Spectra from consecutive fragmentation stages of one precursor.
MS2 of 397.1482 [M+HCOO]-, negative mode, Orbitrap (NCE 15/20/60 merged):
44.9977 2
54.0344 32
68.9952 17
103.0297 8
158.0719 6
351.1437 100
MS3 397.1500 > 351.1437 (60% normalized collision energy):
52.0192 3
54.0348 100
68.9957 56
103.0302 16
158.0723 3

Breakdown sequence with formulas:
C18H20F3N4O3- -(CH2O2)-> C17H18F3N4O-
{"formula": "C17H19F3N4O", "smiles": "Cn1nc(-c2cccnc2)cc1C(=O)NC1(C(F)(F)F)CCCCC1"}
